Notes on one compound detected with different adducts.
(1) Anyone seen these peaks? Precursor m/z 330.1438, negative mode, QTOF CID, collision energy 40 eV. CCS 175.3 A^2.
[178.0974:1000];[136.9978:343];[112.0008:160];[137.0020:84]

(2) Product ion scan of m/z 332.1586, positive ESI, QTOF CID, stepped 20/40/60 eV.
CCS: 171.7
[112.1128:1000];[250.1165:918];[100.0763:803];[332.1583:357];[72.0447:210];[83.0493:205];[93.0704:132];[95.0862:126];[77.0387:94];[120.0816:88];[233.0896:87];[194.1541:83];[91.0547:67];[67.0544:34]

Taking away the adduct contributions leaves 331.1511 from 330.1438 as [M-H]-, 331.1513 from 332.1586 as [M+H]+.
formula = C15H20F3N3O2
fragments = from the [M+H]+ precursor, 250.1165 C10H15F3N3O+; 112.1128 C7H14N+; 100.0763 C5H10NO+; 83.0493 C5H7O+; 72.0447 C3H6NO+
name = N-{1-[5-(trifluoromethyl)-1,2,4-oxadiazol-3-yl]cycloheptyl}cyclobutanecarboxamide
smiles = o1nc(C2(NC(=O)C3CCC3)CCCCCC2)nc1C(F)(F)F
